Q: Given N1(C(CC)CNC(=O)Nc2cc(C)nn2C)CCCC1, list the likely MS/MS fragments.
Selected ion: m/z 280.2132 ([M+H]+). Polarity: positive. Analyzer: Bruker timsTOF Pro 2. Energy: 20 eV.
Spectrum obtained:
112.087: 44 (C5H10N3+)
126.128: 5 (C8H16N+)
138.067: 7 (C6H8N3O+)
143.155: 9 (C8H19N2+)
169.134: 100 (C9H17N2O+)
209.140: 14 (C10H17N4O+)
280.214: 27 (C14H26N5O+)
